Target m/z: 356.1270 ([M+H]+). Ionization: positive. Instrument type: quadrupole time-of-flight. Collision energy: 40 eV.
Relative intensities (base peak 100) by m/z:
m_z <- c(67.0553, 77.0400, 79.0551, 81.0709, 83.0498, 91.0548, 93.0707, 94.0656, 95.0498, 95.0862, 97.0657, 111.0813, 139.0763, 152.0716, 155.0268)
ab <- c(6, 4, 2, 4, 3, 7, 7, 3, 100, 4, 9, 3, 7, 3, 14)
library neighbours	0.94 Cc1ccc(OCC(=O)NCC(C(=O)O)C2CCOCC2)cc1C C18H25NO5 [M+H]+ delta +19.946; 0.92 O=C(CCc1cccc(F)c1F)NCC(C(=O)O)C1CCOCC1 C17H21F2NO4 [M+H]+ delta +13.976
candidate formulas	C13H23FNO7P (+0.3 ppm), C17H22ClNO5 (+3.0 ppm), C18H23ClFNOS (+6.8 ppm), C10H19ClFN7O4 (+7.4 ppm), C8H21ClF3N7OS (+8.0 ppm); 79 CHNOPSFCl formulas within 10 ppm
formula	C17H22ClNO5
precursor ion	C17H23ClNO5+
diagnostic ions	77.0400 = phenyl
smiles	Cc1ccc(Cl)c(OCC(=O)NCC(C(=O)O)C2CCOCC2)c1
name	3-[2-(2-chloro-5-methylphenoxy)acetamido]-2-(oxan-4-yl)propanoic acid
